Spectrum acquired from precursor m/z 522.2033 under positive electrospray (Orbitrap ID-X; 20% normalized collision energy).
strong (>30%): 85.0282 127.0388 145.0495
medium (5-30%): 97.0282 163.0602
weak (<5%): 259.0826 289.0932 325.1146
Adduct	[M+NH4]+
Neutral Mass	504.1690
Candidate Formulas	C18H32O16 (+0.9 ppm), C27H31F2O3PS (-1.0 ppm), C22H39Cl2FO3S2 (-1.4 ppm), C27H20F4N6 (+1.8 ppm), C26H25ClN6O3 (+3.6 ppm); 204 CHNOPSFCl formulas within 5 ppm
Formula	C18H32O16
Precursor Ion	C18H36NO16+
Fragments	163.0602 C6H11O5+; 145.0495 C6H9O4+; 127.0388 C6H7O3+; 97.0282 C5H5O2+; 85.0282 C4H5O2+
Class	Organooxygen compounds / Carbohydrates and carbohydrate conjugates
Smiles	OCC1OC(OC2C(O)C(CO)OC2(CO)OC2OC(CO)C(O)C(O)C2O)C(O)C(O)C1O
Name	Melezitose
